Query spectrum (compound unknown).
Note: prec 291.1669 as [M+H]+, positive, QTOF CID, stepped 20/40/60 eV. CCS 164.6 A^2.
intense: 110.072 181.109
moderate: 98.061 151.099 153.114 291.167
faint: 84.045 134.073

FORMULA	C12H18N8O
SMILES	Cc1n[nH]c(C2CN(Cc3nnnn3C3CC3)CCO2)n1
